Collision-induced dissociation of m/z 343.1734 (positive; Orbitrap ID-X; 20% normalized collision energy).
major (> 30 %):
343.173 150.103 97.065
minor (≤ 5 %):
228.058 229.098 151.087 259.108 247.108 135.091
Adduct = [M+H]+
Formula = C16H21F3N4O
Smiles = Cc1nc(NC(=O)C2CCCN(CC(F)(F)F)C2)cc(C2CC2)n1
